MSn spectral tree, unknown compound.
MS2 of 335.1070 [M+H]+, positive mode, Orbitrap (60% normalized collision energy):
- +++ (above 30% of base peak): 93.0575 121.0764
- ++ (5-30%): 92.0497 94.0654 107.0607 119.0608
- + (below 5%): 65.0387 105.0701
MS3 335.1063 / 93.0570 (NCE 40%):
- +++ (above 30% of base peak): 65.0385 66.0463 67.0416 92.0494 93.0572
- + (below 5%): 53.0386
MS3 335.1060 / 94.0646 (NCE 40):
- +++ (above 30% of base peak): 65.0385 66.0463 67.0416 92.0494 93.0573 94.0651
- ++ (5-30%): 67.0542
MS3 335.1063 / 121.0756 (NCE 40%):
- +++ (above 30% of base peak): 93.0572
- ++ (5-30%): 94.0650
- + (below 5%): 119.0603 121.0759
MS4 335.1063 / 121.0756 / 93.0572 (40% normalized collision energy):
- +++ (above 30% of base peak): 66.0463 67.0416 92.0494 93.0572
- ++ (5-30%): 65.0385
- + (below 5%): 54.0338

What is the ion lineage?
C16H19N2O4S+, minus C10H12NO4S gives C6H7N+
C16H19N2O4S+, minus C10H11NO4S gives C6H8N+
C16H19N2O4S+, minus C9H10O4S gives C7H9N2+, minus CH2N gives C6H7N+
{"formula": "C16H18N2O4S", "smiles": "CCc1ccccc1S(=O)(=O)N(CC(=O)O)Cc1cccnc1"}
